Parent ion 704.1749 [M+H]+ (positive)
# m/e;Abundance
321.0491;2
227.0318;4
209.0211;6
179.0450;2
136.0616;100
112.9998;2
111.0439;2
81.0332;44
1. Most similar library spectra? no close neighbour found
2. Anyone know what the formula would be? C25H34N7O13PS
3. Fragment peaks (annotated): 136.0616 C5H6N5+, 81.0332 C5H5O+
4. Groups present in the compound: alcohol; methoxy; imidazole; pyrimidine
5. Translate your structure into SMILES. COC1C(OP(=O)(OCC2OC(n3cnc4c(N)ncnc43)CC2O)SCOC(=O)OC(C)C)C(CO)OC1n1ccc(=O)[nH]c1=O
6. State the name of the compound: Inarigivir soproxil
7. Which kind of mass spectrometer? Orbitrap ID-X
8. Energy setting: 30% (normalized)
